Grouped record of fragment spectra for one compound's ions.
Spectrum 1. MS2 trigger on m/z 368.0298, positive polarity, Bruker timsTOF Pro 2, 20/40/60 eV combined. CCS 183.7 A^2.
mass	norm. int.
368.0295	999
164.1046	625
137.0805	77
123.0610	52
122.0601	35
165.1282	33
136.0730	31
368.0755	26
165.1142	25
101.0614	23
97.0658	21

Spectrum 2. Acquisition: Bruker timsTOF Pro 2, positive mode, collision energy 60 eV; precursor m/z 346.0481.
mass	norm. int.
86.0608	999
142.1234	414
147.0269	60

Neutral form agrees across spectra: 345.0406 from 368.0298 as [M+Na]+; 345.0408 from 346.0481 as [M+H]+.
Deduce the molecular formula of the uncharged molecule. C14H20BrNO2S. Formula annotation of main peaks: from the [M+H]+ precursor, 147.0269 C9H7S+, 142.1234 C8H16NO+, 86.0608 C4H8NO+. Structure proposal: CC(C)CNC(=O)CCCS(=O)c1ccc(Br)cc1.
